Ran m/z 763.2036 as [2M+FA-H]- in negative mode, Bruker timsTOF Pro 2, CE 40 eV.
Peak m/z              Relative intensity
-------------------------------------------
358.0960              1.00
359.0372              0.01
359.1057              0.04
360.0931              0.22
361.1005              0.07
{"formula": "C18H18ClN3O3", "fragments": "358.0960 C18H17ClN3O3-"}
